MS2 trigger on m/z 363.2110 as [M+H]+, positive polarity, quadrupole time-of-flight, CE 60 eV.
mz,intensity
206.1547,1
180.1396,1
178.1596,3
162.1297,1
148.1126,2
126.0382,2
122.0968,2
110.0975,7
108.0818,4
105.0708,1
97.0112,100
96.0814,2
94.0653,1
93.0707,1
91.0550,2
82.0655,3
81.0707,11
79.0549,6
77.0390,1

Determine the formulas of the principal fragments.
110.0975 C7H12N+, 108.0818 C7H10N+, 97.0112 C5H5S+, 81.0707 C6H9+, 79.0549 C6H7+
Note: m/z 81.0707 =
C6H9+
Formula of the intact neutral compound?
C20H30N2O2S
Rings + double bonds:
7
Predicted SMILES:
CC(=O)N(Cc1ccsc1)C1CC12CCN(C1CCCCC1O)CC2
